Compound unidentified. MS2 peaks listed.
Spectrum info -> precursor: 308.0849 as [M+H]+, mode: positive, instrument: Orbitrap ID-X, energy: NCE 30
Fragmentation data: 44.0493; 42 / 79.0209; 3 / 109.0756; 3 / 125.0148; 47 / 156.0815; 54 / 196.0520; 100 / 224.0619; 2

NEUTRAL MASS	307.0775
PRECURSOR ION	C16H16ClFNO2+
FRAGMENTS	196.0520 C10H11ClNO+, 156.0815 C8H11FNO+, 125.0148 C7H6Cl+, 44.0493 C2H6N+
DIAGNOSTIC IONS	125.0148 = chlorobenzyl
FORMULA	C16H15ClFNO2
RDBE	9
GROUPS	amide, benzene ring, aryl fluoride, aryl chloride
SMILES	O=C(Cc1ccc(Cl)cc1)NCCOc1ccc(F)cc1
